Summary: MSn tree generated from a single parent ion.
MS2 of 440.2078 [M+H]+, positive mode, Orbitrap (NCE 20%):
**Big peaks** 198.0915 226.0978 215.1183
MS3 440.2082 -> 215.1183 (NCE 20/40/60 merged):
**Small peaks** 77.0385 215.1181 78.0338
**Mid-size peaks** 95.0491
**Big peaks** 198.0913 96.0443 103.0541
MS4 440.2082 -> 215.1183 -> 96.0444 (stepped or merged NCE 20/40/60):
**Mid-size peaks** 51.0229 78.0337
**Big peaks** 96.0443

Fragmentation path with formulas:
C26H26N5O2+ -(C13H11N3O)-> C13H15N2O+ -(C8H9N)-> C5H6NO+
1. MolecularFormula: C26H25N5O2
2. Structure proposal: O=C(Nc1cc(C2CC2)nn1-c1ccccc1)NC(Cn1ccccc1=O)c1ccccc1
